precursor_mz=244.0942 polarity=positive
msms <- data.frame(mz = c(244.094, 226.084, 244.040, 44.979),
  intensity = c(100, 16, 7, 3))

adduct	[M+Na]+
neutral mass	221.1052
candidate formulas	C10H17F2NS (0.0 ppm), C12H15NO3 (-1.0 ppm), C7H16ClN5O (+2.9 ppm), C6H16N5O2P (+3.7 ppm)
formula	C12H15NO3
smiles	CC1(C)CCc2[nH]c(=O)c(C(=O)O)cc2C1
instrument	Orbitrap ID-X, MSn scans merged into one pseudo-MS2
collision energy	NCE 20/30/40/60 merged
